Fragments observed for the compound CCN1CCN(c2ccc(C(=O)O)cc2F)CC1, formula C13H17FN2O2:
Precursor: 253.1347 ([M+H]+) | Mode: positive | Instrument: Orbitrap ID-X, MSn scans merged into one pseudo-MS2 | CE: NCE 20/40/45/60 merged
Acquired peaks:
strong (>30%): 182.061 [C9H9FNO2+] 91.054 138.071 [C8H9FN+] 166.030 [C8H5FNO2+] 118.065 [C8H8N+] 83.029
medium (5-30%): 253.134 [C13H18FN2O2+] 65.038 [C5H5+] 194.061 [C10H9FNO2+] 117.057 [C8H7N+] 136.056 [C8H7FN+] 89.038 57.013 72.080 [C4H10N+] 109.045 [C7H6F+] 90.046
